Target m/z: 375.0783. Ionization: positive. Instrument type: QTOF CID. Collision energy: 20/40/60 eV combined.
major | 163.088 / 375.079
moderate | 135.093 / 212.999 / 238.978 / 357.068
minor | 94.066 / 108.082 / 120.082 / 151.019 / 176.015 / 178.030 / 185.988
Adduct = [M+H]+
Formula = C18H16Cl2N4O
Groups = amide, benzene ring, pyridine, pyrazole, aryl chloride
Name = 1-(3,4-dichlorophenyl)-N-(2,4,6-trimethylpyridin-3-yl)-1H-pyrazole-3-carboxamide
Smiles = c1(-n2ccc(C(=O)Nc3c(C)cc(C)nc3C)n2)ccc(Cl)c(Cl)c1
